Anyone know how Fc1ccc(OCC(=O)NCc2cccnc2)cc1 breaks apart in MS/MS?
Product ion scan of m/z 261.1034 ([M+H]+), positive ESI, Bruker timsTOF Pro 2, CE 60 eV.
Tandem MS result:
mz[107.0607]=100 C6H7N2+
mz[80.0497]=72 C5H6N+
mz[93.0574]=46 C6H7N+
mz[92.0499]=18 C6H6N+
mz[120.0448]=15 C7H6NO+
mz[78.0341]=6 C5H4N+
mz[106.0656]=5 C7H8N+
mz[105.0448]=3 C6H5N2+
mz[79.0420]=2 C5H5N+
